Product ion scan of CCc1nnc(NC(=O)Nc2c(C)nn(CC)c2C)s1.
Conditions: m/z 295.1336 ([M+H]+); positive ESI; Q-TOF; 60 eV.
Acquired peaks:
69.046:11 78.035:11[C5H4N+] 83.061:9 95.061:50[C5H7N2+] 96.069:17[C5H8N2+] 110.072:22[C5H8N3+] 111.080:8 121.041:25[C6H5N2O+] 123.044:16 136.051:7[C6H6N3O+] 138.067:100[C6H8N3O+] 166.098:26[C8H12N3O+]
